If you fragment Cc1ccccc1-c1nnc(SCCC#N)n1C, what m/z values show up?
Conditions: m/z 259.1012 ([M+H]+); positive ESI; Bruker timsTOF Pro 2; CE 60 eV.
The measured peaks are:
- less abundant: 74.007, 77.040 [C6H5+], 104.051, 106.066, 130.066, 131.061, 131.073, 132.070, 132.081, 133.077, 147.092
- abundant: 89.040 [C7H5+], 91.055 [C7H7+], 116.051, 117.058, 118.064
